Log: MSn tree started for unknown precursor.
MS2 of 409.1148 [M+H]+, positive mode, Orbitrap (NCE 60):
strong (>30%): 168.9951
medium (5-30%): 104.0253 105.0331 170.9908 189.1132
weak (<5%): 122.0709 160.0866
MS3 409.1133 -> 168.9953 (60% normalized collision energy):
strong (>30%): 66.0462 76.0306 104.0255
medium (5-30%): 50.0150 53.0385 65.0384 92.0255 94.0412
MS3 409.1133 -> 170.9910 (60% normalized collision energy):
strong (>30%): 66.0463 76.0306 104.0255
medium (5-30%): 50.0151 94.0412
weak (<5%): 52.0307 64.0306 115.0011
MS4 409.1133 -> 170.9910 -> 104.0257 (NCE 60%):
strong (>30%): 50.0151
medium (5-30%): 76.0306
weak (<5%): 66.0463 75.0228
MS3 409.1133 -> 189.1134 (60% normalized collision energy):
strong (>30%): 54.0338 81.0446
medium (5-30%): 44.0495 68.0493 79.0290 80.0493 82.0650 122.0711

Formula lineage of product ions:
C18H19F2N4O3S+ -(C11H14F2N4)-> C7H5O3S+
C18H19F2N4O3S+ -(C11H15FN4O)-> C7H4FO2S+ -(FOS)-> C7H4O+
C18H19F2N4O3S+ -(C8H6F2O3S)-> C10H13N4+
Which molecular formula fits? C18H18F2N4O3S. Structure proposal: O=C(c1ccccc1S(=O)(=O)C(F)F)N1CC2CN(c3cnccn3)CC2C1.
